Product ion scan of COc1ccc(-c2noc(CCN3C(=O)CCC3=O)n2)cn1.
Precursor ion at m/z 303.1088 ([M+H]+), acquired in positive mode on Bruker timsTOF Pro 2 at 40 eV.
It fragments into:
strong (>30%): 204.0777 151.0512
medium (5-30%): 135.0556 189.0545 150.0669 136.0267 172.0509 303.1111 135.0434
weak (<5%): 191.0697 119.0250 154.0510
Ion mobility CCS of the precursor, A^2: 172.7
